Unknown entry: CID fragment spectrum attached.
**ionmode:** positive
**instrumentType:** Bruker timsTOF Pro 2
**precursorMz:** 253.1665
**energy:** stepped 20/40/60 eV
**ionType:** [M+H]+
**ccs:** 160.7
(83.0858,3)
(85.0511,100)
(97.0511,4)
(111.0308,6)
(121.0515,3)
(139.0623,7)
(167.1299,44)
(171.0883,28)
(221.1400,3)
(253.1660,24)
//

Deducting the [M+H]+ adduct from the precursor gives 253.1665 - 1.0073 = 252.1592 Da.
Got 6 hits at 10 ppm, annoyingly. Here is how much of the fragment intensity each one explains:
C9H21FN4O3 -2.2 ppm, 48%
C12H20N4O2 +2.4 ppm, 100%
C10H25N2O3P -4.2 ppm, 100%
C11H25ClN2O2 -4.9 ppm, 10%
C7H21ClN8 +5.8 ppm, 22%
Result: C12H20N4O2 (+2.4 ppm, RDBE 5). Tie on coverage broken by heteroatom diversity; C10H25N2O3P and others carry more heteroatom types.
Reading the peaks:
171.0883 C6H11N4O2+, loss of C6H10
167.1299 C8H15N4+, loss of C4H6O2
139.0623 C5H7N4O+, loss of C7H14O
121.0515 C5H5N4+, loss of C7H16O2
111.0308 C3H3N4O+, loss of C9H18O
97.0511 C3H5N4+, loss of C9H16O2
85.0511 C2H5N4+, loss of C10H16O2
Cleavage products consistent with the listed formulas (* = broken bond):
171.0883 *n1cnc(NC(=O)CCOC)n1
167.1299 *Nc1ncn(C2CCCCC2)n1
139.0623 *CCC(=O)Nc1ncn(*)n1
111.0308 *C(=O)Nc1ncn(*)n1
The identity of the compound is COCCC(=O)Nc1ncn(C2CCCCC2)n1, formula C12H20N4O2.
